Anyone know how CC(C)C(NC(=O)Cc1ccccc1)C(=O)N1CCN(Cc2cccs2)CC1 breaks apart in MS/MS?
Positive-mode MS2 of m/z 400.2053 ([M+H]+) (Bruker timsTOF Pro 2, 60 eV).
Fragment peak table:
72.0822 (8, C4H10N+), 91.0554 (12, C7H7+), 97.0117 (100, C5H5S+)
